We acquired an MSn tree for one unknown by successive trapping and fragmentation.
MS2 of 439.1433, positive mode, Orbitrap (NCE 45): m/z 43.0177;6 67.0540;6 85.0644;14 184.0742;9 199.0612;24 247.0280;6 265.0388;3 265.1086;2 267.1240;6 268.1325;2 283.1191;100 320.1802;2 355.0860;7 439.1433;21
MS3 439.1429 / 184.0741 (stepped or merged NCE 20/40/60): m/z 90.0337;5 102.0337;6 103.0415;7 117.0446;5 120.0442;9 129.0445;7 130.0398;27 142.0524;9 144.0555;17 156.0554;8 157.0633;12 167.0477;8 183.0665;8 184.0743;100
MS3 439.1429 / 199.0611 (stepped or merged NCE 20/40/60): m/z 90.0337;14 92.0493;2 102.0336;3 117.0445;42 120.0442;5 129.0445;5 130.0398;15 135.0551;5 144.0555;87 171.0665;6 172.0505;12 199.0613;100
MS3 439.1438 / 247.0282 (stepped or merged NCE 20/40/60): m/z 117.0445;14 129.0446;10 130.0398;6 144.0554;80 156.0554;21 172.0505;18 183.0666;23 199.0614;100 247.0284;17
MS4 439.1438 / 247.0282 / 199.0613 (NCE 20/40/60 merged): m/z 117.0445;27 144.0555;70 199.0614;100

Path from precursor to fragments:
C22H23N4O4S+, minus C12H16O2 gives C10H7N4O2S+, minus OS gives C10H7N4O+
Anyone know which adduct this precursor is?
[M+H]+
Molecular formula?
C22H22N4O4S
Can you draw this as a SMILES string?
COc1ccc(S(=O)(=O)c2c(N)n(CC3CCCO3)c3nc4ccccc4nc23)cc1
